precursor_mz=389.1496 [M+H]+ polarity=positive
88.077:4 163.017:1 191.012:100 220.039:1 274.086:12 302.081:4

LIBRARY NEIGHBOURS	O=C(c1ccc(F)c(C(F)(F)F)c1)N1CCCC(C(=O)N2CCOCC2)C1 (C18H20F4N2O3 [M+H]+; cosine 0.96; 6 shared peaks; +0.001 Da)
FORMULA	C18H20F4N2O3
FRAGMENTS	302.081 C14H12F4NO2+; 88.077 C4H10NO+
SMILES	O=C(c1cc(C(F)(F)F)ccc1F)N1CCCC(C(=O)N2CCOCC2)C1
NAME	4-{1-[2-fluoro-5-(trifluoromethyl)benzoyl]piperidine-3-carbonyl}morpholine
INSTRUMENT	Bruker timsTOF Pro 2
COLLISION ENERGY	40 eV
CCS	186.8
